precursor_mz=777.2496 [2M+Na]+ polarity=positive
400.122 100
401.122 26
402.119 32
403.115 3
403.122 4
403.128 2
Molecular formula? C19H21ClFN3O2
Total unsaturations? 10
Instrument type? Bruker timsTOF Pro 2
Which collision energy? 40 eV
Collision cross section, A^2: 270.6
